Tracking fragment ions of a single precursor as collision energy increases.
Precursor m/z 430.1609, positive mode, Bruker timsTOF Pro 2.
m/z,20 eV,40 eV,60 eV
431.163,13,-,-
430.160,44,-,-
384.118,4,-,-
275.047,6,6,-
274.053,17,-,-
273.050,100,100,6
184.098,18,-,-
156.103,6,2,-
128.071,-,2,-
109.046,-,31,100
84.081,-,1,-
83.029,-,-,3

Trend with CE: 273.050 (C14H10FN2OS+) dominant early, 109.046 (C7H6F+) dominant late.
Q: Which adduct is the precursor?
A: [M+H]+
Q: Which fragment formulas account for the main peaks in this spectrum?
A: 273.050 C14H10FN2OS+; 184.098 C9H14NO3+; 109.046 C7H6F+
Q: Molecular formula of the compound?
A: C22H24FN3O3S
Q: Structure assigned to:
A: ethyl 1-{1-[(4-fluorophenyl)methyl]-3-methyl-1H-thieno[2,3-c]pyrazole-5-carbonyl}piperidine-3-carboxylate
Q: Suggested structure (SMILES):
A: CCOC(=O)C1CCCN(C(=O)c2cc3c(C)nn(Cc4ccc(F)cc4)c3s2)C1
